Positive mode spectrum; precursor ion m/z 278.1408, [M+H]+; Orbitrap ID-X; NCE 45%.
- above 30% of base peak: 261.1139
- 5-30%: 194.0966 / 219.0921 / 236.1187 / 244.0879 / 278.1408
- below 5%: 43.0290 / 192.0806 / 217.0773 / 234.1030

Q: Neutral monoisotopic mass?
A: 277.1327
Q: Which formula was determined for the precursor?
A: C16H16N5+
Q: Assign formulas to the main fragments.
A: 261.1139 C16H13N4+; 244.0879 C16H10N3+; 236.1187 C15H14N3+; 219.0921 C15H11N2+; 194.0966 C14H12N+
Q: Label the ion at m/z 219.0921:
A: C15H11N2+
Q: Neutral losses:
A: H3N (ammonia) to 261.1139
Q: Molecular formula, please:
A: C16H15N5
Q: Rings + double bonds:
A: 12
Q: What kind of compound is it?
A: Indoles and derivatives / Indoles
Q: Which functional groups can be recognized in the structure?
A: benzene ring, indole
Q: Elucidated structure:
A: N=C(N)c1ccc(-c2cc3ccc(C(=N)N)cc3[nH]2)cc1
Q: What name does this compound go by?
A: dapi
